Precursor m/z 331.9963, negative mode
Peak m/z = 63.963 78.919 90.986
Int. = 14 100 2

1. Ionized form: [M-H]-
2. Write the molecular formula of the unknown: C12H16BrNO3S
3. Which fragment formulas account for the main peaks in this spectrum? 78.919 Br-; 63.963 O2S-
4. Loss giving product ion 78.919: C12H15NO3S
5. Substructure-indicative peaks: 78.919 = bromide
6. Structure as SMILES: COCCS(=O)(=O)NC1(c2ccc(Br)cc2)CC1
7. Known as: N-[1-(4-bromophenyl)cyclopropyl]-2-methoxyethane-1-sulfonamide
8. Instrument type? Bruker timsTOF Pro 2
9. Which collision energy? 60 eV
10. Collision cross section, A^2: 166.9
